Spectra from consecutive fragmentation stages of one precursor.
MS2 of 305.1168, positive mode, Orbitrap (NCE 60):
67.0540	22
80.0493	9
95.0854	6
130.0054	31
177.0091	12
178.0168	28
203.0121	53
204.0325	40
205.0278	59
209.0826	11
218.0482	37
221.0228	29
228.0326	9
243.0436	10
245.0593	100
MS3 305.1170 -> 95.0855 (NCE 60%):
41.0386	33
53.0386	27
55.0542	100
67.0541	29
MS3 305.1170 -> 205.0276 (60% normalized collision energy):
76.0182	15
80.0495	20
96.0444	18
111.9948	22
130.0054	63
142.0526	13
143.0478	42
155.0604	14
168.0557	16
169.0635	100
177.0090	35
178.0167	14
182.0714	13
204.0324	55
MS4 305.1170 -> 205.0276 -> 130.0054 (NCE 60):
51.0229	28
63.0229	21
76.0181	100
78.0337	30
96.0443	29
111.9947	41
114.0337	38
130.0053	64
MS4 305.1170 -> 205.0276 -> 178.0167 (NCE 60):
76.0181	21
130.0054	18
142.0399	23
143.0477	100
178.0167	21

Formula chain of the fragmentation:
C15H18ClN4O+ -(C8H7ClN4O)-> C7H11+
C15H18ClN4O+ -(C6H12O)-> C9H6ClN4+ -(CHN)-> C8H5ClN3+
Adduct: [M+H]+
Formula: C15H17ClN4O
Smiles: CC(O)CC1CCCN1c1nc2cc(Cl)ccn2c1C#N
